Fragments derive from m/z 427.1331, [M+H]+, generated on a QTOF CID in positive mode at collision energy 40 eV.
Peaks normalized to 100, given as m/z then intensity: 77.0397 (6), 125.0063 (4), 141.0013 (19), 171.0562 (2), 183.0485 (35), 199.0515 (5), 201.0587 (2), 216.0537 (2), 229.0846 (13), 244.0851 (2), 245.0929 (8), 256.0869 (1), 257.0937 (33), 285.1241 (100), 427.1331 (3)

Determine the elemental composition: C22H22N2O5S
Report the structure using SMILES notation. O=c1ccc(-c2ccc3c(c2)OCCCO3)nn1CCCS(=O)(=O)c1ccccc1
Title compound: 2-[3-(benzenesulfonyl)propyl]-6-(3,4-dihydro-2H-1,5-benzodioxepin-7-yl)-2,3-dihydropyridazin-3-one
